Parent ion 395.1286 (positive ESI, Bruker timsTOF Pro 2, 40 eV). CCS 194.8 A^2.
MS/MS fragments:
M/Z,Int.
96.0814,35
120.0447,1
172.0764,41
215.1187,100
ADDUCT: [M+H]+
FORMULA: C21H19ClN4O2
SMILES: O=c1[nH]c(CN2CCC(c3nc4ccccc4o3)CC2)nc2ccc(Cl)cc12
